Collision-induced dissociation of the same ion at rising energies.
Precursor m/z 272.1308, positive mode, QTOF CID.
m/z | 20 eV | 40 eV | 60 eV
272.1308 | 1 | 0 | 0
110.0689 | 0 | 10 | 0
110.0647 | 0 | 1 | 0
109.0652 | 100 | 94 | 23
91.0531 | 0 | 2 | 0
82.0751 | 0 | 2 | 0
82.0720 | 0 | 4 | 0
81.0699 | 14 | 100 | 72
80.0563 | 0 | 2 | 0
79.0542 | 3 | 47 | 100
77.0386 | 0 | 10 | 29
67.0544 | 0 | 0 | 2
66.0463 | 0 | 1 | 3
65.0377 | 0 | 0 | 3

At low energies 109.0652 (C7H9O+) dominates the spectrum; 79.0542 (C6H7+) does so at high energies.
Question: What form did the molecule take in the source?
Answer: [M+H]+
Question: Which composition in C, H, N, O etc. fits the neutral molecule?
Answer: C13H21NO3S
Question: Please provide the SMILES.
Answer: CC1(C)CN(C(=O)C2C3CCCC32)CCS1(=O)=O
Question: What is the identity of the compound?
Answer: 4-{bicyclo[3.1.0]hexane-6-carbonyl}-2,2-dimethyl-1lambda6-thiomorpholine-1,1-dione
